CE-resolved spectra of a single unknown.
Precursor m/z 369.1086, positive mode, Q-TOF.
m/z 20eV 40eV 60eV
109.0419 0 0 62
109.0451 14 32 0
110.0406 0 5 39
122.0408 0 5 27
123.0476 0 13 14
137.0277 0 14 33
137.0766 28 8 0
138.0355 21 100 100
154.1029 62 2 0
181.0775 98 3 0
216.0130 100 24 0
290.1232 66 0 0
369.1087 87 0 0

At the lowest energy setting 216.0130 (C8H7FNO3S+) is the base peak; at the highest, 138.0355 (C7H5FNO+) is.
{"adduct": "[M+H]+", "fragments": "290.1232 C16H16F2N2O+; 216.0130 C8H7FNO3S+; 181.0775 C9H10FN2O+; 154.1029 C9H13FN+; 138.0355 C7H5FNO+; 137.0766 C9H10F+; 109.0451 C7H6F+", "formula": "C17H18F2N2O3S", "smiles": "CC(Cc1ccccc1F)NC(=O)c1cc(F)ccc1NS(C)(=O)=O"}
